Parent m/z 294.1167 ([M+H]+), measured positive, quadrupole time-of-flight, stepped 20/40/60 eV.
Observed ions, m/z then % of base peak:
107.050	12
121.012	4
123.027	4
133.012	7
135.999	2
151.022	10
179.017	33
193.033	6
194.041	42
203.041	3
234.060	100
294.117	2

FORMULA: C15H19NO3S
GROUPS: methoxy, benzene ring, thiazole
SMILES: COc1ccc(-c2csc(COC(C)C)n2)cc1OC
